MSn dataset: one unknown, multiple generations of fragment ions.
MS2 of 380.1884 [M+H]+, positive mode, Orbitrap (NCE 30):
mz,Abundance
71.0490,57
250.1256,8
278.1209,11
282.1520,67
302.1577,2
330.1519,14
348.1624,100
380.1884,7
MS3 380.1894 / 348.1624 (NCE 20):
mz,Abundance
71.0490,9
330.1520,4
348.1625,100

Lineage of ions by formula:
C20H30NO4S+, minus CH4O gives C19H26NO3S+
{"formula": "C20H29NO4S", "class": "Thiophene carboxylic acids and derivatives", "smiles": "CCC(C)(C)C1CCc2c(sc(NC(=O)C3CCCO3)c2C(=O)OC)C1"}
